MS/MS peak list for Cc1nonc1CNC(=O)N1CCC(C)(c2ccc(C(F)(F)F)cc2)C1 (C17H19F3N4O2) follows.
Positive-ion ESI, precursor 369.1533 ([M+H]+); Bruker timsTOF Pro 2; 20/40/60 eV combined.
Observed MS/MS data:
Product m/z Int. (%)    ion
===================================
129.071     6
144.094     4
145.045     3
159.043     28
165.052     23
173.064     9
185.058     42          C10H8F3+
193.083     6
198.066     3
199.074     6           C11H10F3+
213.089     67          C12H12F3+
214.088     13
228.100     43          C12H13F3N+
230.116     7           C12H15F3N+
256.096     100         C13H13F3NO+
369.154     22          C17H20F3N4O2+
Ion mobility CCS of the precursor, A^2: 188.6
